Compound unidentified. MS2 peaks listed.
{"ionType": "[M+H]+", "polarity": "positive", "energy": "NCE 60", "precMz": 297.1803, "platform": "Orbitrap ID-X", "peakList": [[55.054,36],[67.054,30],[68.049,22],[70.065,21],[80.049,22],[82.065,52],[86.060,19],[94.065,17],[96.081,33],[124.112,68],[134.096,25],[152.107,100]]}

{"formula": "C15H24N2O4", "smiles": "N1(C2CC2)CCC(C(=O)N2CC(O)CC2C(=O)OC)CC1"}
